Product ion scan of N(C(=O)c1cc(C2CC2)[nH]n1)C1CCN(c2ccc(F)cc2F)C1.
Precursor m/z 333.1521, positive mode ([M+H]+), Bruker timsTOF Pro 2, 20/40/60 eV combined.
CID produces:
333.153 100
204.114 2
199.104 3
182.078 52
180.062 5
176.082 3
148.031 3
142.047 12
140.031 32
135.056 52
120.025 3
113.020 5
77.039 12
CCS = 179.4
